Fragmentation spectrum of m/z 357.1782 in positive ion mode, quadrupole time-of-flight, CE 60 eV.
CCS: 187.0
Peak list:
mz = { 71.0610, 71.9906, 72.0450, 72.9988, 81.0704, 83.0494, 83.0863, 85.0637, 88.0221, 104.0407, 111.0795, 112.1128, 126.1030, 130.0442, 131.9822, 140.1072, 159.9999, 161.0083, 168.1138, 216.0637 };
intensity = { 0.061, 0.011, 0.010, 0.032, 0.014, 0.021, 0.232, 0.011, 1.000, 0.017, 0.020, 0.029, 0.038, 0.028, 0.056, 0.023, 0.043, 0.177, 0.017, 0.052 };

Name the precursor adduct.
[M+H]+
Best-fit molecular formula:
C16H28N4OS2
Write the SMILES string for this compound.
CC(C)C(Sc1nnc(N(C)C)s1)C(=O)N(C)C1CCCCC1
